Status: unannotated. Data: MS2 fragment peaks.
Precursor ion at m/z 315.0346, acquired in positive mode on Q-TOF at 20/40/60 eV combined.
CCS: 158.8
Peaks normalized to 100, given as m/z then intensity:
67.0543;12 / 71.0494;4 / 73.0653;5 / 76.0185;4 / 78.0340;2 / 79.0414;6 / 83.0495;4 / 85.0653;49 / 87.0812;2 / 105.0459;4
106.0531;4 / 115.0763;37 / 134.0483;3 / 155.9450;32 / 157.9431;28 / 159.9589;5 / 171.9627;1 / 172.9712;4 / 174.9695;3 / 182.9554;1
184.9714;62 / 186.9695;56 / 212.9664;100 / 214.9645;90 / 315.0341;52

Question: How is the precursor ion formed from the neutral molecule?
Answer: [M+H]+
Question: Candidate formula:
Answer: C12H15BrN2O3
Question: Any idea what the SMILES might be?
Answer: O=C(COCC1CCCO1)Nc1ccc(Br)cn1
